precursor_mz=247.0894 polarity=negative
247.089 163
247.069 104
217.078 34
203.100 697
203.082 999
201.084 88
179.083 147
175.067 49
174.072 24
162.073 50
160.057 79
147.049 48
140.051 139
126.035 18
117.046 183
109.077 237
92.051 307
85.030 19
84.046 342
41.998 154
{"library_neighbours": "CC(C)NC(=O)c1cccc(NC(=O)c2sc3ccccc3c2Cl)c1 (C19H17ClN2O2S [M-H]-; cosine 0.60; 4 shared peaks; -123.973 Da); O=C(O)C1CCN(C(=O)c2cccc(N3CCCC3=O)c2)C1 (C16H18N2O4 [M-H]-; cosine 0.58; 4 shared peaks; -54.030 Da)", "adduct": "[M-H]-", "formula": "C13H13FN2O2", "fragments": "203.100 C12H12FN2-; 109.077 C6H9N2-; 92.051 C6H6N-", "neutral_losses": "CO2 (carbon dioxide) to 203.100", "smiles": "Cc1nn(-c2ccc(F)cc2)c(C)c1CC(=O)O", "instrument": "Orbitrap ID-X", "collision_energy": "merged NCE 15/20/60"}
